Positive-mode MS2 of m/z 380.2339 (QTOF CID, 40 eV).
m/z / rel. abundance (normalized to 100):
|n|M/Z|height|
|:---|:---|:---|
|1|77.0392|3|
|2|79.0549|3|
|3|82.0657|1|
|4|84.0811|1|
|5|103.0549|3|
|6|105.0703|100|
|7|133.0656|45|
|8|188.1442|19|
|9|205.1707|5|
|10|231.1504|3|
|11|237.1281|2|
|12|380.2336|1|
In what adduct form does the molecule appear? [M+H]+
Looking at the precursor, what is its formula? C23H30N3O2+
m/z 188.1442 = C13H18N+
Which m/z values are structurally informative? 77.0392 = phenyl
What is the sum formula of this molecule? C23H29N3O2
Rings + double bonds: 11
Which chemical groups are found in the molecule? tertiary amine, urea, benzene ring, piperidine
Canonical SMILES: Cc1ccccc1CN1CCC(NC(=O)NC2CCOc3ccccc32)CC1
